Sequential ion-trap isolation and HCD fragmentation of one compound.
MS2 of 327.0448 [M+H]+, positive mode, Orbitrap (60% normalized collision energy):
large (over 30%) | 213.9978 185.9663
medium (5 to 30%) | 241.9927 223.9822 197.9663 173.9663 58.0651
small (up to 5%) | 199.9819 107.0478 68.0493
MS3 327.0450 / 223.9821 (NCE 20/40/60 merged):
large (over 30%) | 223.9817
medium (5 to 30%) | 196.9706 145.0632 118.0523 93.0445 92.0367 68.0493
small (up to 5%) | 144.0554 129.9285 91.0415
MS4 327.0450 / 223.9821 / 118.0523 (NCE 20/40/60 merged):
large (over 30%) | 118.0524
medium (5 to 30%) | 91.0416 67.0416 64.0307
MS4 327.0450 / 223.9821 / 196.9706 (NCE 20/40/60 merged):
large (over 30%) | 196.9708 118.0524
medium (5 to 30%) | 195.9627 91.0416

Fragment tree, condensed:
C12H16BrN4O2+, minus C4H9NO2 gives C8H7BrN3+, minus CHBrN gives C7H6N2+
C12H16BrN4O2+, minus C4H9NO2 gives C8H7BrN3+, minus CHN gives C7H6BrN2+
Q: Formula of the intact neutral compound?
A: C12H15BrN4O2
Q: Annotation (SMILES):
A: O=C(NC1CC1)C1CN(c2ncc(Br)cn2)CCO1
